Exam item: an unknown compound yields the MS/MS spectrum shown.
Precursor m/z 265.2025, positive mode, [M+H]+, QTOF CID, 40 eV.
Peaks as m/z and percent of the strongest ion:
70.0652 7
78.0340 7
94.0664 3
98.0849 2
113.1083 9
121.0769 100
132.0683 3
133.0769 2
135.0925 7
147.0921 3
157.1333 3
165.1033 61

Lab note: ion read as [M+H]+, so M = 265.2025 - 1.0073 = 264.1952 Da.
The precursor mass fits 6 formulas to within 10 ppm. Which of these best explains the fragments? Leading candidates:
C14H24N4O +0.8 ppm, 100%
C11H25FN4O2 -3.5 ppm, 12%
C7H21FN10 +6.6 ppm, 47%
best_formula=C14H24N4O ppm_error=+0.8 rdbe=5
Consistent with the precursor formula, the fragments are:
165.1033 C9H13N2O+, loss of C5H12N2
135.0925 C8H11N2+, loss of C6H14N2O
121.0769 C7H9N2+, loss of C7H16N2O
113.1083 C6H13N2+, loss of C8H12N2O
94.0664 C6H8N+, loss of C8H17N3O
78.0340 C5H4N+, loss of C9H21N3O
70.0652 C4H8N+, loss of C10H17N3O
Portions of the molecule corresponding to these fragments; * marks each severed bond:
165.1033 *CC(O)CN(C)c1ccccn1
135.0925 *C(*)CN(C)c1ccccn1
121.0769 *CN(C)c1ccccn1
113.1083 *CN1CCN(C)CC1
Spectrum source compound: CN1CCN(CC(O)CN(C)c2ccccn2)CC1, C14H24N4O.
